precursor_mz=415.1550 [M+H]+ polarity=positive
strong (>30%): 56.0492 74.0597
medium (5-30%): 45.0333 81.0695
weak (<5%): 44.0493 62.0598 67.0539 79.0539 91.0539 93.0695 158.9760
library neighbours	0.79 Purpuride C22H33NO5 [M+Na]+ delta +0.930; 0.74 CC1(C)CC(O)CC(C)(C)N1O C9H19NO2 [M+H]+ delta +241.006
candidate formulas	C20H28Cl2N2O3 (+0.1 ppm), C14H25F2N4O6P (-0.6 ppm), C15H26F3N4O2PS (+2.7 ppm), C16H20F2N6O5 (+3.4 ppm), C20H23N4O4P (+4.9 ppm); 86 CHNOPSFCl formulas within 5 ppm
formula	C20H28Cl2N2O3
rdbe	7
smiles	C1CC2(CCOCC2)OCCN1C(=O)NCC(C)(C)c1ccc(Cl)c(Cl)c1
instrument	Orbitrap ID-X
collision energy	60% (normalized)
